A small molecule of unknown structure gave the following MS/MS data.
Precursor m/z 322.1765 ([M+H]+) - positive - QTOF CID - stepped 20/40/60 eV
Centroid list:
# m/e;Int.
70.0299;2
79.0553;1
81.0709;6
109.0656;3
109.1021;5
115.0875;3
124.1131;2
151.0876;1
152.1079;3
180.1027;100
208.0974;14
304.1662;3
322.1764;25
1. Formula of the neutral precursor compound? C16H23N3O4
2. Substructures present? amide, lactam, imide
3. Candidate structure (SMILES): CC(C(=O)NC1CCCNC1=O)N1C(=O)C2CCCCC2C1=O
